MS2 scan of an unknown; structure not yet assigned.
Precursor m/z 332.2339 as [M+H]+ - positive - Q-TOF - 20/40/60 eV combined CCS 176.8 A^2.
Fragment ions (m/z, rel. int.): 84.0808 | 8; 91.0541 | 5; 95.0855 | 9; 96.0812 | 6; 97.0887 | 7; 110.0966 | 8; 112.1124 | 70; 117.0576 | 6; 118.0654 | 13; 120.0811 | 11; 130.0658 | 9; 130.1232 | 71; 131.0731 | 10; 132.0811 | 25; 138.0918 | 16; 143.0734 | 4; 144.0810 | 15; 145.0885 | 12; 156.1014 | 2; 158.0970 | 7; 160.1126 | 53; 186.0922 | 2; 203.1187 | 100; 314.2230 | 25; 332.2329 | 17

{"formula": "C19H29N3O2", "smiles": "CN1CCC(CNC(=O)N2CCCC2C(C)(C)O)c2ccccc21"}
